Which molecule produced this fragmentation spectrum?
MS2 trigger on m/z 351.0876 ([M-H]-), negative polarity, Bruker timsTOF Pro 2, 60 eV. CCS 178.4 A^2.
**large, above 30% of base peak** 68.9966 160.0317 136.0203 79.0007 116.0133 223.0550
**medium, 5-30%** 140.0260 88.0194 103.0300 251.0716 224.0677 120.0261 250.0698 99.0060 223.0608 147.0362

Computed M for [M-H]-: 351.0876 + 1.0073 = 352.0949
Mass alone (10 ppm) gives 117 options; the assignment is C16H12F4N4O, error +0.4 ppm, RDBE 11.
Explaining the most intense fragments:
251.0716 C14H8FN4-, loss of C2H3F3O
160.0317 C8H3FN3-, loss of C8H8F3NO
136.0203 C7H3FNO-, loss of C9H8F3N3
103.0300 C6H3N2-, loss of C10H8F4N2O
88.0194 C6H2N-, loss of C10H9F4N3O
79.0007 C2HF2O-, loss of C14H10F2N4
68.9966 CF3-, loss of C15H11FN4O
Annotated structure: 7-fluoro-N-{[2-(2,2,2-trifluoroethoxy)pyridin-3-yl]methyl}quinazolin-4-amine (C16H12F4N4O), Fc1ccc2c(NCc3cccnc3OCC(F)(F)F)ncnc2c1
